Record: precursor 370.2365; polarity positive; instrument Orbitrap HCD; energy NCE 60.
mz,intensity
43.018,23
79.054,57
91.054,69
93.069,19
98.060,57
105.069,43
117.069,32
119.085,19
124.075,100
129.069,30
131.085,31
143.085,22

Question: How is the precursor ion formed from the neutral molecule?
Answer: [M+H]+
Question: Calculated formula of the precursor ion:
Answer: C23H32NO3+
Question: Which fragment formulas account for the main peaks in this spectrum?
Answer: 124.075 C7H10NO+, 105.069 C8H9+, 98.060 C5H8NO+, 91.054 C7H7+, 79.054 C6H7+
Question: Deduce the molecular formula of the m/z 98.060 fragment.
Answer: C5H8NO+
Question: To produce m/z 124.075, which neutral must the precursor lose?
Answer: C16H22O2
Question: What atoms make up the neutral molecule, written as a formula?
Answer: C23H31NO3
Question: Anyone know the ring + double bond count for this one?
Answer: 9
Question: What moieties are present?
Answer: ester; alkyne; steroid-type tetracycle
Question: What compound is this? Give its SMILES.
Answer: C(C)C12CCC3C4CCC(=NO)C=C4CCC3C1CCC2(C#C)OC(C)=O
Question: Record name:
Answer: Norgestimate
